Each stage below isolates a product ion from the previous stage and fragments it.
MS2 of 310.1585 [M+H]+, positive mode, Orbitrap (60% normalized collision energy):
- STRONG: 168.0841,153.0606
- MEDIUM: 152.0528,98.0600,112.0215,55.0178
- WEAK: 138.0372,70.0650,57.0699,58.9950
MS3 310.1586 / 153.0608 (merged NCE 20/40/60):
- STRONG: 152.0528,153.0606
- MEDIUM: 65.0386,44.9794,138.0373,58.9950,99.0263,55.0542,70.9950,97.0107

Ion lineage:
C15H24N3O2S+, minus C7H13N2O2 gives C8H11NS+
Question: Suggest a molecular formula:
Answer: C15H23N3O2S
Question: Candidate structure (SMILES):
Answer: CC(NC(=O)C1CCCC(=O)N1)c1nc(C(C)(C)C)cs1
